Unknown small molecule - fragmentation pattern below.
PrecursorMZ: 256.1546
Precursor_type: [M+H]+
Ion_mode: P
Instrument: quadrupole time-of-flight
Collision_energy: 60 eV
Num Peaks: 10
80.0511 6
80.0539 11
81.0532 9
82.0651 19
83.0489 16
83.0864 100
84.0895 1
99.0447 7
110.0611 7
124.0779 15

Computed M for [M+H]+: 256.1546 - 1.0073 = 255.1473
A 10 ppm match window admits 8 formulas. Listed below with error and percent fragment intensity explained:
C13H21NO4 +1.0 ppm, 81%
C11H23F2NOS +1.9 ppm, 69%
C14H17N5 -4.2 ppm, 74%
C14H22FNS +6.4 ppm, 71%
C11H18FN5O -8.7 ppm, 81%
Fragment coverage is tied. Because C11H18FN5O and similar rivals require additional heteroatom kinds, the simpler C13H21NO4 is chosen (+1.0 ppm; RDBE 4).
MS2 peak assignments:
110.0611 C6H8NO+, loss of C7H14O3
99.0447 C5H7O2+, loss of C8H15NO2
83.0864 C6H11+, loss of C7H11NO4
83.0489 C5H7O+, loss of C8H15NO3
82.0651 C5H8N+, loss of C8H14O4
Substructure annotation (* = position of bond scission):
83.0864 *C1(C)CCCC1
The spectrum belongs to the C13H21NO4 compound C1CC(O)(C(=O)O)CCN1C(=O)C1(C)CCCC1.
